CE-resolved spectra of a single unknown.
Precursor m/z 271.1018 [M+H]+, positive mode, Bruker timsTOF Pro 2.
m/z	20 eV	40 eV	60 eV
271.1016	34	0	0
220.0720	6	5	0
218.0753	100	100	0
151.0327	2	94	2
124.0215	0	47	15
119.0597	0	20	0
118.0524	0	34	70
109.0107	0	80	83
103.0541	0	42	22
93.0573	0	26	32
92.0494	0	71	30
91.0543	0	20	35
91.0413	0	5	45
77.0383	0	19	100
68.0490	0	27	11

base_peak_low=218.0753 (C11H12N3S+); base_peak_high=77.0383 (C6H5+)
Annotated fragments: 218.0753 C11H12N3S+, 151.0327 C7H7N2S+, 77.0383 C6H5+
Formula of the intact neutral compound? C14H14N4S
Structure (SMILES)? N#CCCSc1nc(C2CC2)n(-c2ccccc2)n1
